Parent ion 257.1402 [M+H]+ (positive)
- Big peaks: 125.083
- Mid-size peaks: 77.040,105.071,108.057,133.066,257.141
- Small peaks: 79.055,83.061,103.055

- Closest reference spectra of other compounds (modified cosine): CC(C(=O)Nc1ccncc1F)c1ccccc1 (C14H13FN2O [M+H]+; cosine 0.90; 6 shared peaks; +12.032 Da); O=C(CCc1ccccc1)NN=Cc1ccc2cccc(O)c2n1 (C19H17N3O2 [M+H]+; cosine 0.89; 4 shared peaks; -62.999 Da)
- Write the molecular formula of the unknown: C14H16N4O
- Precursor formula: C14H17N4O+
- Putative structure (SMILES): Cc1cc(NC2CCOc3ccccc32)nc(N)n1
- Which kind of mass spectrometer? Bruker timsTOF Pro 2
- CE: stepped 20/40/60 eV
- Collision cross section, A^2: 164.5
